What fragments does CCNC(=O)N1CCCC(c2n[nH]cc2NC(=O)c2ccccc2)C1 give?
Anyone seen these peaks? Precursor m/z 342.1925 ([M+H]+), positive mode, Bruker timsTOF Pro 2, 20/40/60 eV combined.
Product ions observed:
[mz:105.034 | int:100 | ann:C7H5O+; mz:297.135 | int:52 | ann:C16H17N4O2+; mz:271.157 | int:30 | ann:C15H19N4O+; mz:342.194 | int:26 | ann:C18H24N5O2+; mz:77.039 | int:22 | ann:C6H5+; mz:122.035 | int:5 | ann:C5H4N3O+; mz:254.129 | int:2 | ann:C15H16N3O+]
Collision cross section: 182.9
